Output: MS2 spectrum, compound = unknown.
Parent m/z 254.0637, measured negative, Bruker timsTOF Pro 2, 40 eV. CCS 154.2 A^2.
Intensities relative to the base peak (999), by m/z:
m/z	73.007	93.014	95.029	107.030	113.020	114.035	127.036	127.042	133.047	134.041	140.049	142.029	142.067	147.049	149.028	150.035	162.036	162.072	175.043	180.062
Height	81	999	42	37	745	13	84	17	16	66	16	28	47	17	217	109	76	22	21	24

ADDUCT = [M-H]-
NEUTRAL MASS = 255.0707
PRECURSOR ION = C12H10F2NO3-
FRAGMENTS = 162.036 C9H5FNO-; 149.028 C8H4FNO-; 113.020 C6H3F2-; 93.014 C6H2F-; 73.007 C6H-
FORMULA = C12H11F2NO3
SMILES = O=C(O)CN(C(=O)c1cc(F)ccc1F)C1CC1
NAME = 2-[N-cyclopropyl-1-(2,5-difluorophenyl)formamido]acetic acid
